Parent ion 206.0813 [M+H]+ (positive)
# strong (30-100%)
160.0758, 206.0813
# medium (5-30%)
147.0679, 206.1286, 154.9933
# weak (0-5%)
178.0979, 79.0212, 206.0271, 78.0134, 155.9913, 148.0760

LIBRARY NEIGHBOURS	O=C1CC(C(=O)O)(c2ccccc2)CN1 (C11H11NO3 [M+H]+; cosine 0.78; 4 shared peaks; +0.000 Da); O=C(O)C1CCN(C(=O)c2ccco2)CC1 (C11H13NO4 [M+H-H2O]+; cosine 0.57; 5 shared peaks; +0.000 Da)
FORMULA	C11H11NO3
FRAGMENTS	160.0758 C10H10NO+; 147.0679 C9H9NO+
SMILES	COc1ccc2c(ccn2CC(=O)O)c1
INSTRUMENT	Orbitrap ID-X
COLLISION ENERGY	20% (normalized)
